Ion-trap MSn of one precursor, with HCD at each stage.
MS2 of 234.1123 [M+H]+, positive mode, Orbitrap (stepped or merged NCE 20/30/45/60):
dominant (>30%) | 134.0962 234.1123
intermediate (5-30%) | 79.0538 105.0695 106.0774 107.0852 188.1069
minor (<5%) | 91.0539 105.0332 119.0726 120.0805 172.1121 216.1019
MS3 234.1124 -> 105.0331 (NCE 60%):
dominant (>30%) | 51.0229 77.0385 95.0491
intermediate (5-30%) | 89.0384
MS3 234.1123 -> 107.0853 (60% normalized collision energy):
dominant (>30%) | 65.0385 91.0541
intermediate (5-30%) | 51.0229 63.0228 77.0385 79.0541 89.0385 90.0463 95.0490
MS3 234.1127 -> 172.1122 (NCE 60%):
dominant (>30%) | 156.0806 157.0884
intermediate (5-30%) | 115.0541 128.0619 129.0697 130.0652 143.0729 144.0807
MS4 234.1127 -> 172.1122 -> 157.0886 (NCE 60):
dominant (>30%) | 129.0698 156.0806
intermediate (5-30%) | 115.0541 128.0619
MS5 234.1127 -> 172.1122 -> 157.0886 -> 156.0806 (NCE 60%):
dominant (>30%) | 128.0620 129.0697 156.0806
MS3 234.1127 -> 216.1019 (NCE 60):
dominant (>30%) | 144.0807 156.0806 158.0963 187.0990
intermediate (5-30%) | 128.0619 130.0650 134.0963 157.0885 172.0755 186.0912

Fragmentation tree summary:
C13H16NO3+ -(C5H5NO3)-> C8H11+
C13H16NO3+ -(CH2O3)-> C12H14N+ -(CH3)-> C11H11N+ -(H)-> C11H10N+
C13H16NO3+ -(H2O)-> C13H14NO2+
FORMULA: C13H15NO3
SMILES: Cc1ccc(N2CC(C(=O)O)CC2=O)cc1C
